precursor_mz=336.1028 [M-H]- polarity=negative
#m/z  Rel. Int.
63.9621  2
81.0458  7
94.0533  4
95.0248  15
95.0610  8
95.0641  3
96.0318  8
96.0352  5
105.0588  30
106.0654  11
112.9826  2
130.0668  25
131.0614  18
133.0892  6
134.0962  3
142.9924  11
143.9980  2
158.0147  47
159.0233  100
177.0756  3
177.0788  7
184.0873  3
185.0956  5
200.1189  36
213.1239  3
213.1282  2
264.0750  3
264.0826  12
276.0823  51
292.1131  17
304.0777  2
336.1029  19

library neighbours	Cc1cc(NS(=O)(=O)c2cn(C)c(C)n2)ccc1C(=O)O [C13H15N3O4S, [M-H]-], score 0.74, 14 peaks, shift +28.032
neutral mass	337.1096
candidate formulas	C13H13F2N7O2 (+0.6 ppm), C15H19N3O4S (+1.3 ppm), C10H17ClF5N5 (+2.4 ppm), C13H22ClFN3O2P (-6.4 ppm), C13H18F3N3O2S (+8.6 ppm); 67 CHNOPSFCl formulas within 10 ppm
formula	C15H19N3O4S
precursor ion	C15H18N3O4S-
fragments	292.1131 C14H18N3O2S-; 276.0823 C13H14N3O2S-; 264.0826 C12H14N3O2S-; 159.0233 C5H7N2O2S-; 158.0147 C5H6N2O2S-; 142.9924 C4H3N2O2S-; 130.0668 C9H8N-; 105.0588 C7H7N-
name	4-[3-(1,2-dimethyl-1H-imidazole-4-sulfonamido)phenyl]butanoic acid
smiles	Cc1nc(S(=O)(=O)Nc2cccc(CCCC(=O)O)c2)cn1C
instrument	Bruker timsTOF Pro 2
collision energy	40 eV
ccs	173.1
